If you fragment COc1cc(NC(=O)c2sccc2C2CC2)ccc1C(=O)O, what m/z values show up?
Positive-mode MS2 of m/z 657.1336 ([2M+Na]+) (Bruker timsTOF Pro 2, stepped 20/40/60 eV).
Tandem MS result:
105.0348 4 [C7H5O+];
126.0919 5;
186.0559 33;
340.0620 100 [C16H15NNaO4S+]
Collision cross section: 245.0
